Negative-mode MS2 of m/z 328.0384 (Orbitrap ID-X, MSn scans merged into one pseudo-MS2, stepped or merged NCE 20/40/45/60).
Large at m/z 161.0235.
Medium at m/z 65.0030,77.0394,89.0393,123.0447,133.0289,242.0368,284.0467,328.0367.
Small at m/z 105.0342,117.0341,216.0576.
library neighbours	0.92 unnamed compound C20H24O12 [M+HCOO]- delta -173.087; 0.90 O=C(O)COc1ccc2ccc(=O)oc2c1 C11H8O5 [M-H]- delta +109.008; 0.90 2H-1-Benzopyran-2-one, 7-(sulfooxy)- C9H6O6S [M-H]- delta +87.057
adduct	[M-H]-
candidate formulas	C8H14ClFN5O4P (+0.2 ppm), C17H12ClNO4 (+0.6 ppm), C7H12F5N3O4S (-3.6 ppm); 40 CHNOPSFCl formulas within 5 ppm
formula	C17H12ClNO4
precursor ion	C17H11ClNO4-
smiles	Cc1ccc(Cl)cc1NC(=O)c1cc2ccc(O)cc2oc1=O
